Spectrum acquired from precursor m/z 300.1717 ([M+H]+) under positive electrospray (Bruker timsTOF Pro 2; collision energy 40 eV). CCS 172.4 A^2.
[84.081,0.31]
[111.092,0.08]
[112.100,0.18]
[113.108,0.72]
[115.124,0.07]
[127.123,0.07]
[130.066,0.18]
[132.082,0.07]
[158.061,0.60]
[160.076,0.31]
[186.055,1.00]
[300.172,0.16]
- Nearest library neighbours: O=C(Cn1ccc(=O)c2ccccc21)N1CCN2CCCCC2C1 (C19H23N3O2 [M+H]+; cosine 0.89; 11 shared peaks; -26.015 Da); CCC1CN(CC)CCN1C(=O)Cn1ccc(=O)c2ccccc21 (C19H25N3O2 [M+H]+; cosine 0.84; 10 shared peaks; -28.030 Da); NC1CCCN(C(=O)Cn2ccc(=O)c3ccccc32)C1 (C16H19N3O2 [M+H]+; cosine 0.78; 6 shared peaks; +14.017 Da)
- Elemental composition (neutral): C17H21N3O2
- What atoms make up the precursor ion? C17H22N3O2+
- Predicted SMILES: CC1CN(C(=O)Cn2ccc(=O)c3ccccc32)CC(C)N1
